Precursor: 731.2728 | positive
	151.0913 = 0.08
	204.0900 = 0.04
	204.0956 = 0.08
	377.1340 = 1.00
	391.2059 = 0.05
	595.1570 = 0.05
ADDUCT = [2M+Na]+
FORMULA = C15H17F3N6O
FRAGMENTS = 204.0900 C9H12FN3Na+
RDBE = 9
SMILES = O=C(Nc1cnn(CC(F)F)c1)N1CCN(c2ncccc2F)CC1
INSTRUMENT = Bruker timsTOF Pro 2
COLLISION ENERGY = 40 eV
CCS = 263.0
